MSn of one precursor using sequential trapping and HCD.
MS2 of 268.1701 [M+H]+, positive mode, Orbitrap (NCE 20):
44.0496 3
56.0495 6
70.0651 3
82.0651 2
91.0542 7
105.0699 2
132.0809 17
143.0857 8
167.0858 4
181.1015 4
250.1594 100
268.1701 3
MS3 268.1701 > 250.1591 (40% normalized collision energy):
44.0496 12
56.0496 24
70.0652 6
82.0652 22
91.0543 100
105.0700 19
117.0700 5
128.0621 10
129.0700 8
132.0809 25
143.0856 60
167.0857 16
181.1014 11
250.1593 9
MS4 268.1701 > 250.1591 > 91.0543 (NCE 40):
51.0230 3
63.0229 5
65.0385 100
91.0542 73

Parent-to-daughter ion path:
C18H22NO+ -(H2O)-> C18H20N+ -(C11H13N)-> C7H7+
Write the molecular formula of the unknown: C18H21NO. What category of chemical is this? Benzenoids > Benzene and substituted derivatives > Diphenylmethanes. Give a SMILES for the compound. OC(c1ccccc1)(c1ccccc1)C1CCNCC1. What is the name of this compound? Azacyclonol.
